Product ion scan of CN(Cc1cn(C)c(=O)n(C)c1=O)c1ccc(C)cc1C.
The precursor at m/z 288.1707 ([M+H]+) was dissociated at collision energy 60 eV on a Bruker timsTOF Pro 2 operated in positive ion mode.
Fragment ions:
> 30 % at m/z 96.0452.
5–30 % at m/z 91.0548 [C7H7+],120.0815 [C8H10N+],134.0975 [C9H12N+],153.0667 [C7H9N2O2+].
≤ 5 % at m/z 77.0386 [C6H5+],105.0715 [C8H9+],106.0780 [C8H10+],119.0738 [C8H9N+].
